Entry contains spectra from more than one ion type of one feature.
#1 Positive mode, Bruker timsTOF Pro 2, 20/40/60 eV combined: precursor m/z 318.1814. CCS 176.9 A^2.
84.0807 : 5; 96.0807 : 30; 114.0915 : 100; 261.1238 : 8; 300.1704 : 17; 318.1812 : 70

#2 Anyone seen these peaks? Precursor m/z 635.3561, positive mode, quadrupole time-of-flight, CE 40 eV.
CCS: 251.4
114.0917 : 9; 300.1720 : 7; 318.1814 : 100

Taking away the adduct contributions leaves 317.1741 from 318.1814 as [M+H]+, 317.1744 from 635.3561 as [2M+H]+.
Formula: C17H23N3O3
Fragments: from the [2M+H]+ precursor, 318.1814 C17H24N3O3+; 300.1720 C17H22N3O2+; 114.0917 C6H12NO+
Smiles: O=C(CN1CCCC(O)C1)Nc1cccc(C(=O)NC2CC2)c1
